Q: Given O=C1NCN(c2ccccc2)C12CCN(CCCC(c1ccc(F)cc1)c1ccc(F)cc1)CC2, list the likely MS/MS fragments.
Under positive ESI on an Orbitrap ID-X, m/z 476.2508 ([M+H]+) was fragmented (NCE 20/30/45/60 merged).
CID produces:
44.0129: 24 <CH2NO+>; 44.0493: 29 <C2H6N+>; 55.0539: 115 <C4H7+>; 70.0647: 49 <C4H8N+>; 98.0595: 1000 <C5H8NO+>; 106.0646: 74 <C7H8N+>; 109.0443: 68 <C7H6F+>; 110.0595: 25 <C6H8NO+>; 147.0600: 46 <C10H8F+>; 149.0756: 39 <C10H10F+>; 274.1399: 57 <C17H18F2N+>; 342.1662: 67 <C21H22F2NO+>; 371.1925: 294 <C22H25F2N2O+>; 476.2511: 236 <C29H32F2N3O+>
